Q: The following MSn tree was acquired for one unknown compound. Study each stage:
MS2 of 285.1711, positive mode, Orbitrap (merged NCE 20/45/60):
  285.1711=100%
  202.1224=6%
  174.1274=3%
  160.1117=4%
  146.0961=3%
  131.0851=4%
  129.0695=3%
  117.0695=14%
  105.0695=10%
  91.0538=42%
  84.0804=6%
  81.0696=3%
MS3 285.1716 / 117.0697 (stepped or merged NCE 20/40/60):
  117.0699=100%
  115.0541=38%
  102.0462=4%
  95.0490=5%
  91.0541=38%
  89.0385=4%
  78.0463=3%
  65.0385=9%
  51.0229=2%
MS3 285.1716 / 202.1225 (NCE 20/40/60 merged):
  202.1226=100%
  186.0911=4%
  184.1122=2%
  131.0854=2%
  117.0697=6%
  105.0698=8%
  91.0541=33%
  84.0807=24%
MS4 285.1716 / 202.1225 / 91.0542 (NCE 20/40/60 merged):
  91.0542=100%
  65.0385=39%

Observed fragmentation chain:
C16H21N4O+, minus C7H12N4O gives C9H9+
C16H21N4O+, minus C3H5N3 gives C13H16NO+, minus C6H9NO gives C7H7+
{"adduct": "[M+H]+", "formula": "C16H20N4O", "smiles": "Cn1nncc1C(=O)N1CCCC(C)(c2ccccc2)C1"}
